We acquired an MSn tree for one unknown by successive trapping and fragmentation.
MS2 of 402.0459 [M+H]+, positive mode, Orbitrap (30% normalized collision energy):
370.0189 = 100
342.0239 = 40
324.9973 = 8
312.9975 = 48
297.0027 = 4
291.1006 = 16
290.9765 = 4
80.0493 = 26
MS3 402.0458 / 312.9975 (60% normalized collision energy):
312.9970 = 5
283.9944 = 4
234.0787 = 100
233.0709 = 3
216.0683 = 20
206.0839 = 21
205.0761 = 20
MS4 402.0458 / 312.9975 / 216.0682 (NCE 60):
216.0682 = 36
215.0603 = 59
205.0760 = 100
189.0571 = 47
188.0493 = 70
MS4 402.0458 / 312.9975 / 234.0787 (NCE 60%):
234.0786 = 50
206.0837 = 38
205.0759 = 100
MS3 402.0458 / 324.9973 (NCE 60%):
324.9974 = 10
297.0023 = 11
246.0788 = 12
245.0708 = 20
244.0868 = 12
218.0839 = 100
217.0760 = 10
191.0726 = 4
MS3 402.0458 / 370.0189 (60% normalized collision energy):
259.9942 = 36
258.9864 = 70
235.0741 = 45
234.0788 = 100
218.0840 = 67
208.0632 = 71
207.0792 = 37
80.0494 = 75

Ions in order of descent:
C18H17BrN3O3+, minus C3H7NO2 gives C15H10BrN2O+, minus Br gives C15H10N2O+
C18H17BrN3O3+, minus C2H7NO2 gives C16H10BrN2O+
C18H17BrN3O3+, minus CH4O gives C17H13BrN3O2+
Best-fit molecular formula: C18H16BrN3O3. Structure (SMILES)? COC(=O)CCC1N=C(c2ccccn2)c2cc(Br)ccc2NC1=O.
